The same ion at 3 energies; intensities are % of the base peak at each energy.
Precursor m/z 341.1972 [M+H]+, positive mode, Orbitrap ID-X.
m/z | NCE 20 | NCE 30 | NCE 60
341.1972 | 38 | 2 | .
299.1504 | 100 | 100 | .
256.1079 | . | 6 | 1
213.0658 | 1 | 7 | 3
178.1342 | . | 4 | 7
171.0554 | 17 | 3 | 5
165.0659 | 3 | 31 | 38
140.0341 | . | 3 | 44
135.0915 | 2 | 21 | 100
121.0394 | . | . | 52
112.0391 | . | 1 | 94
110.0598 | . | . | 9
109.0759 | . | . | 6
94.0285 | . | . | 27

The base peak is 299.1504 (C16H19N4O2+) when the collision energy is low and 135.0915 (C8H11N2+) when it is high.
FORMULA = C19H24N4O2
SMILES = O=C(c1cccc(OC(C)C)n1)N1CCN(c2cc(C)ccn2)CC1
